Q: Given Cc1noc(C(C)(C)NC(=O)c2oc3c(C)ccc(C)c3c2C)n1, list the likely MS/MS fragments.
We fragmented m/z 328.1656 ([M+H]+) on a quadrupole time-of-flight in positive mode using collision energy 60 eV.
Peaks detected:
91.0552 : 58%
115.0552 : 41%
116.0630 : 56%
128.0629 : 13%
129.0704 : 17%
131.0863 : 100%
159.0813 : 6%
187.0760 : 58%
